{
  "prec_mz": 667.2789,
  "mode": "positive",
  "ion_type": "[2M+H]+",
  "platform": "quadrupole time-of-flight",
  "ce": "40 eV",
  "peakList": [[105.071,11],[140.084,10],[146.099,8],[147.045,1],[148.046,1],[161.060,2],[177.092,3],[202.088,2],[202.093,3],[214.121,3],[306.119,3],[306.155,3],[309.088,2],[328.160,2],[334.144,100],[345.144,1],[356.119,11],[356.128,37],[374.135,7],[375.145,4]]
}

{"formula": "C21H19NO3", "fragments": "334.144 C21H20NO3+, 146.099 C10H12N+, 105.071 C8H9+", "smiles": "Cc1ccc(CN(C(=O)c2cc(=O)c3ccccc3o2)C2CC2)cc1"}
